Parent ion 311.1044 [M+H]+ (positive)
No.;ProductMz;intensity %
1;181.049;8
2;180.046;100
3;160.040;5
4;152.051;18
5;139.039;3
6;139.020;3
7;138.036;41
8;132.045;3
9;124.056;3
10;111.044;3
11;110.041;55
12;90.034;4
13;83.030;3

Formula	C14H15FN2O5
Fragments	180.046 C9H7FNO2+; 152.051 C8H7FNO+; 138.036 C7H5FNO+; 124.056 C7H7FN+; 110.041 C6H5FN+
Rdbe	8
Smiles	CC(=O)Nc1cc(C(=O)N2CCOCC2C(=O)O)ccc1F
Instrument	Bruker timsTOF Pro 2
Collision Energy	40 eV
Ccs	168.0
